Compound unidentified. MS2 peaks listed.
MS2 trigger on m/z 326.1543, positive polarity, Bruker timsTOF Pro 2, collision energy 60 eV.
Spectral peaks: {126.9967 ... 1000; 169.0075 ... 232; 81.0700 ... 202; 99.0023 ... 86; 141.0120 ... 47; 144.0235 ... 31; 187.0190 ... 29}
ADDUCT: [M+H]+
FORMULA: C15H23N3O3S
SMILES: CC(=O)Nc1nc(C(=O)NC(CCO)C2CCCCC2)cs1
